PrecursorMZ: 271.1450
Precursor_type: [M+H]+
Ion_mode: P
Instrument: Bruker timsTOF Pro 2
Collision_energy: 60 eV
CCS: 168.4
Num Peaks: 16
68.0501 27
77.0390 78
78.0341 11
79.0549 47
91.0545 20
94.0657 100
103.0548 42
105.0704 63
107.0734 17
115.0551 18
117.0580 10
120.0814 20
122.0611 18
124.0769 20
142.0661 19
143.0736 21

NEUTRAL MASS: 270.1368
PRECURSOR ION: C16H19N2O2+
FRAGMENTS: 105.0704 C8H9+; 94.0657 C6H8N+; 77.0390 C6H5+
DIAGNOSTIC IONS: 77.0390 = phenyl
FORMULA: C16H18N2O2
RDBE: 9
GROUPS: amide, benzene ring
SMILES: Cc1cccc(NC(=O)c2oc(C3CC3)nc2C)c1C
